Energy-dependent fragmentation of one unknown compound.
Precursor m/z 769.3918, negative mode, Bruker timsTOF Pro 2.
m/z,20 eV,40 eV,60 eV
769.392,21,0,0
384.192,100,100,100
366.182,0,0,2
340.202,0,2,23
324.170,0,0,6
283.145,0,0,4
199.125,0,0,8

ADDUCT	[2M-H]-
FRAGMENTS	384.192 C21H26N3O4-; 340.202 C20H26N3O2-
FORMULA	C21H27N3O4
SMILES	Cc1nn(-c2ccc(C(=O)NC(C)C3CCOC3)cc2)c(C)c1CCC(=O)O
NAME	3-[3,5-dimethyl-1-(4-{[1-(oxolan-3-yl)ethyl]carbamoyl}phenyl)-1H-pyrazol-4-yl]propanoic acid
